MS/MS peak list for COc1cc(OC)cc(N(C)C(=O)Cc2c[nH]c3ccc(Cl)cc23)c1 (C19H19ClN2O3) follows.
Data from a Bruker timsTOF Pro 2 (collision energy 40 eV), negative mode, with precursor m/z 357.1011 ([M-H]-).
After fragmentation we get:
add_peak(151.0637, 999) add_peak(166.0870, 799) add_peak(150.0560, 248) add_peak(286.0638, 33) add_peak(191.0142, 33) add_peak(135.0326, 28)
add_peak(271.0399, 26) add_peak(162.0110, 23) add_peak(136.0399, 23)
